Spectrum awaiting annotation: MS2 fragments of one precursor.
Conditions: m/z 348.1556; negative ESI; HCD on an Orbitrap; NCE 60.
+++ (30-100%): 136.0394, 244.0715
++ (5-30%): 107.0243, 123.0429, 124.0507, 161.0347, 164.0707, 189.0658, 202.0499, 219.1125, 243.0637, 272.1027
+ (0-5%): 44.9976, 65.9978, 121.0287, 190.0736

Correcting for [M+HCOO]-, the parent compound comes out at 348.1556 - 44.9982 = 303.1574 Da.
Formula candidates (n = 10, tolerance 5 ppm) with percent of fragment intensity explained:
C10H22N7O2P +0.5 ppm, 89%
C9H18FN9O2 +2.1 ppm, 91%
C14H23F2N3S -2.2 ppm, 87%
C16H21N3O3 -3.0 ppm, 100%
On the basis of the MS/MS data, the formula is C16H21N3O3 (-3.0 ppm; 8 rings and double bonds).
Taking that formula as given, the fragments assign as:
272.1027 C14H14N3O3-, loss of C3H8O2
244.0715 C12H10N3O3-, loss of C5H12O2
243.0637 C12H9N3O3-, loss of C5H13O2
164.0707 C9H10NO2-, loss of C8H12N2O3
124.0507 C5H6N3O-, loss of C12H16O4
123.0429 C5H5N3O-, loss of C12H17O4
107.0243 C5H3N2O-, loss of C12H19NO4
We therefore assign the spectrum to CCOc1ccc(CNc2nc(=O)cc(C)[nH]2)cc1OCC, a compound of formula C16H21N3O3.
